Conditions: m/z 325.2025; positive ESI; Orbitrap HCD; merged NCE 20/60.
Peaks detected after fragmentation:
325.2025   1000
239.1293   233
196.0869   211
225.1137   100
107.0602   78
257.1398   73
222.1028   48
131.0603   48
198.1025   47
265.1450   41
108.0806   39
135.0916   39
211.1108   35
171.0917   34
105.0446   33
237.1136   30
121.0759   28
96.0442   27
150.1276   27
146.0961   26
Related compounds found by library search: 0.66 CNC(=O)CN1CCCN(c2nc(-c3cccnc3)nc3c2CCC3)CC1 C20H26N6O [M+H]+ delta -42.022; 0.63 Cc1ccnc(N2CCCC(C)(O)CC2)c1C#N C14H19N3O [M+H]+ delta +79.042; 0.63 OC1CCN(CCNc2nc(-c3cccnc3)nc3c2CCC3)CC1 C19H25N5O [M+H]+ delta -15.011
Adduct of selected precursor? [M+H]+
How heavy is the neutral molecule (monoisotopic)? 324.1950
Which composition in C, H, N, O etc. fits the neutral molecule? C19H24N4O
What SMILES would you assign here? CC(C)C1CN(c2nc(-c3ccccn3)nc3c2CCC3)CCO1
